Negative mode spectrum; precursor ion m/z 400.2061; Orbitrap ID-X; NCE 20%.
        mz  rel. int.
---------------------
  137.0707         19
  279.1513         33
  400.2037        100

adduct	[M-H]-
formula	C22H31N3O2S
name	2-[1-(3,5-DIMETHYL-1H-PYRROLE-2-CARBONYL)PIPERIDIN-4-YL]-N-[2-METHYL-1-(THIOPHEN-2-YL)PROPYL]ACETAMIDE
smiles	Cc1cc(C)c(C(=O)N2CCC(CC(=O)NC(c3cccs3)C(C)C)CC2)[nH]1
